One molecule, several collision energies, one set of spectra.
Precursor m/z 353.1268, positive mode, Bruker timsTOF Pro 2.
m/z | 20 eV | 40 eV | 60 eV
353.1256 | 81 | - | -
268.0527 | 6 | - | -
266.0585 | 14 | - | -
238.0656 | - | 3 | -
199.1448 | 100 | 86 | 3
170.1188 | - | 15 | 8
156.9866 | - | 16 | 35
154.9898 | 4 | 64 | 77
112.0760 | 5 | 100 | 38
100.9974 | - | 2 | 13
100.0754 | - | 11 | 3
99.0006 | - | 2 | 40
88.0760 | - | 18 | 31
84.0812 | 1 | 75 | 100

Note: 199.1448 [C10H19N2O2+] is the top peak at low CE, replaced by 84.0812 [C5H10N+] once the energy is high.
Q: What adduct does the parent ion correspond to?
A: [M+H]+
Q: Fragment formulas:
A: 266.0585 C13H13ClNO3+; 199.1448 C10H19N2O2+; 170.1188 C9H16NO2+; 154.9898 C7H4ClO2+; 112.0760 C6H10NO+; 100.0754 C5H10NO+; 99.0006 C5H4Cl+; 88.0760 C4H10NO+
Q: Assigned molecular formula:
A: C17H21ClN2O4
Q: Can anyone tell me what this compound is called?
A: 3-chloro-2-[3-(morpholine-4-carbonyl)piperidine-1-carbonyl]phenol
Q: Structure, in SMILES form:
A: O=C(c1c(O)cccc1Cl)N1CCCC(C(=O)N2CCOCC2)C1
